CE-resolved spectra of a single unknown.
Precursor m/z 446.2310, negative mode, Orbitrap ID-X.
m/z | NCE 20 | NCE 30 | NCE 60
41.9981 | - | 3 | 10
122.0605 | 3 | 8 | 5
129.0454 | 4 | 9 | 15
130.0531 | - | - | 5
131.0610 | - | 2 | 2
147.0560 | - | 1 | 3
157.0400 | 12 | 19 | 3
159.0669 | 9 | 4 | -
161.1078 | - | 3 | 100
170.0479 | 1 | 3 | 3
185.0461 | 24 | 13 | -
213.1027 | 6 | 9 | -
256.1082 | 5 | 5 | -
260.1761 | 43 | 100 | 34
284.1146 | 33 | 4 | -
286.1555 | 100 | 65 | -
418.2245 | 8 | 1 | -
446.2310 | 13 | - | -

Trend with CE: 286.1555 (C16H20N3O2-) dominant early, 161.1078 (C10H13N2-) dominant late.
ADDUCT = [M-H]-
FORMULA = C24H29N7O2
SMILES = n1cn(-c2ccc(CC(=O)NC(CCC)C(=O)Nc3cccc(N4CCCC4)c3)cc2)nn1
